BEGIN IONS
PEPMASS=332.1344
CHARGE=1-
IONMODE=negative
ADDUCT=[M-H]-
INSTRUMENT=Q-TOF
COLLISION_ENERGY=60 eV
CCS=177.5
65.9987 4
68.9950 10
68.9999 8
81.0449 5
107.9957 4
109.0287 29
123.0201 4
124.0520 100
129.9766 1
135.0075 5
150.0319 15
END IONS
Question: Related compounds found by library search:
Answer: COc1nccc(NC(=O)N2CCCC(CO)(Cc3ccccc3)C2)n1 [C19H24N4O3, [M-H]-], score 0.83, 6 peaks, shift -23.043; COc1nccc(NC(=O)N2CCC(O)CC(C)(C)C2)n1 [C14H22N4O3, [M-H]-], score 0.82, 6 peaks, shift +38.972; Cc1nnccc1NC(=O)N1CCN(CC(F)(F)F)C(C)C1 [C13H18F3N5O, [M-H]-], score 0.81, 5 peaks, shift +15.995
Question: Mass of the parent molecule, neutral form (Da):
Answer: 333.1413
Question: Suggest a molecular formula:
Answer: C13H18F3N5O2
Question: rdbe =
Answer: 6
Question: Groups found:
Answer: methoxy, tertiary amine, urea, piperazine, pyrimidine, trifluoromethyl
Question: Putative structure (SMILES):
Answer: COc1nccc(NC(=O)N2CCN(CC(F)(F)F)C(C)C2)n1
Question: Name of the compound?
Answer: N-(2-methoxypyrimidin-4-yl)-3-methyl-4-(2,2,2-trifluoroethyl)piperazine-1-carboxamide
